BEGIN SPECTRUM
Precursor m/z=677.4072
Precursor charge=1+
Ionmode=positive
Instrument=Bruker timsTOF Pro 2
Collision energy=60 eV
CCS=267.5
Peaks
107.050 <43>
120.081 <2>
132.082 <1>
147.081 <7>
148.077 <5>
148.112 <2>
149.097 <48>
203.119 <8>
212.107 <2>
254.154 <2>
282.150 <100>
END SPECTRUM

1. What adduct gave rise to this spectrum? [2M+H]+
2. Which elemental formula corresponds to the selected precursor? C42H53N4O4+
3. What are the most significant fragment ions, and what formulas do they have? 282.150 C18H20NO2+, 203.119 C12H15N2O+, 149.097 C10H13O+, 148.077 C9H10NO+, 147.081 C10H11O+, 107.050 C7H7O+
4. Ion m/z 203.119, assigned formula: C12H15N2O+
5. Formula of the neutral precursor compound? C21H26N2O2
6. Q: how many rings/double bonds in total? 10
7. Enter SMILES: CCCOc1ccc(CNc2cc(C(=O)NC3CC3)ccc2C)cc1
